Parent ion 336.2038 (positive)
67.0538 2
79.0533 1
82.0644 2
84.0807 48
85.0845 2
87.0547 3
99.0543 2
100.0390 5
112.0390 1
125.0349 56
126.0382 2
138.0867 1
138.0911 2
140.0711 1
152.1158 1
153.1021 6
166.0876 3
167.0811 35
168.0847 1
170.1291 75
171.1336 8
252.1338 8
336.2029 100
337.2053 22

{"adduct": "[M+H]+", "neutral_mass": "335.1957", "formula": "C16H25N5O3", "precursor_ion": "C16H26N5O3+", "fragments": "170.1291 C8H16N3O+; 125.0349 C5H5N2O2+; 84.0807 C5H10N+", "smiles": "CC(C)c1noc(CCC(=O)N2CCCC(N3CCNC3=O)C2)n1", "instrument": "Bruker timsTOF Pro 2", "collision_energy": "20/40/60 eV combined", "ccs": "176.5"}
